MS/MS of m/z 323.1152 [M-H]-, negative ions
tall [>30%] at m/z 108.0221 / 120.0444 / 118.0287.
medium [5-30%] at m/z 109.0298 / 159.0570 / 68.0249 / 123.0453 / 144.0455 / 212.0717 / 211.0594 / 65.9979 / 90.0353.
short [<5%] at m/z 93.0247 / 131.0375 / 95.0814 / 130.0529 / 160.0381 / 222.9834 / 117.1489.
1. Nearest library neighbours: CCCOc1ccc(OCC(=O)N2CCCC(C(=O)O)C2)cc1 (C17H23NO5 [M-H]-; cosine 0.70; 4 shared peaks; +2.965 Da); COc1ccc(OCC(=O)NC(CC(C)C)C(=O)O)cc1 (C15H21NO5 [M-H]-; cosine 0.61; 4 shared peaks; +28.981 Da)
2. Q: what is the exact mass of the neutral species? 324.1222
3. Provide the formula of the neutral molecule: C17H16N4O3
4. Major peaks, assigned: 120.0444 C7H6NO-; 118.0287 C7H4NO-; 108.0221 C4H2N3O-
5. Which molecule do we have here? N-{[4-(2-methoxyphenoxy)phenyl]methyl}-1H-1,2,3-triazole-4-carboxamide
6. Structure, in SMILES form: COc1ccccc1Oc1ccc(CNC(=O)c2c[nH]nn2)cc1
7. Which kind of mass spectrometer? Bruker timsTOF Pro 2
8. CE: 60 eV
9. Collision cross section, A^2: 194.5
